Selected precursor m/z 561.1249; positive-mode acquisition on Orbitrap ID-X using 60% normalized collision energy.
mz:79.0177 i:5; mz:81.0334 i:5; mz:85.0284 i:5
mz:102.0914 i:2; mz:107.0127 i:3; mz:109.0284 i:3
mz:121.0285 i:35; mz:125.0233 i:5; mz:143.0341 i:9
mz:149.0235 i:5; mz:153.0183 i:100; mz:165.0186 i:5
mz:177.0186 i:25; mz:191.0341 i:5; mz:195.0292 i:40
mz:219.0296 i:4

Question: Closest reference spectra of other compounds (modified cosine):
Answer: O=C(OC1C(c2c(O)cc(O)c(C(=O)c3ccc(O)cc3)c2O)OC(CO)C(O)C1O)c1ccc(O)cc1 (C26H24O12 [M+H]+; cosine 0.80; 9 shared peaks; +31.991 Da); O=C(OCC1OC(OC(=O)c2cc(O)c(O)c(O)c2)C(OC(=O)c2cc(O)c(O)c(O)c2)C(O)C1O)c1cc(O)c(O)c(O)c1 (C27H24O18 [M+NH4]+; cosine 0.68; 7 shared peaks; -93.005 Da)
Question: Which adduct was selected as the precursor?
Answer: [M+H]+
Question: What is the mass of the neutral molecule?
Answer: 560.1166
Question: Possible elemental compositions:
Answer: C18H31Cl2F4N4O3PS (+1.5 ppm), C26H24O14 (+1.8 ppm), C17H25F4N8O3PS2 (+2.0 ppm), C17H27F3O17 (-4.3 ppm), C44H16O (-4.4 ppm); 409 CHNOPSFCl formulas within 5 ppm
Question: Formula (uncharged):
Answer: C26H24O14
Question: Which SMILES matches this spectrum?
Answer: Oc1cc(C(=O)OC2C(c3c(O)cc(O)c(C(=O)c4ccc(O)cc4)c3O)OC(CO)C(O)C2O)cc(O)c1O
